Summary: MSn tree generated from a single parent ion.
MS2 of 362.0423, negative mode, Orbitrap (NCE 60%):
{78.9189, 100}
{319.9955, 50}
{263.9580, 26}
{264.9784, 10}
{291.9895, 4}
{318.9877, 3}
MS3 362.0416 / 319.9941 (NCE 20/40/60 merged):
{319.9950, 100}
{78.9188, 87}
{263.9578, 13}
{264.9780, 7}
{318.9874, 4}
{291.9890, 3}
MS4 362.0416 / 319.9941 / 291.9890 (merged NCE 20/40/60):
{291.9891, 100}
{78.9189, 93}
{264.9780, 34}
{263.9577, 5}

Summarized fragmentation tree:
C15H14BrFN5-, minus C3H6 gives C12H8BrFN5-, minus N2 gives C12H8BrFN3-
1. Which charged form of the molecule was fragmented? [M-H]-
2. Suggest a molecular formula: C15H15BrFN5
3. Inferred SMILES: Cc1nc(-c2cnc(-c3ccc(Br)cc3F)[nH]2)n(C(C)C)n1
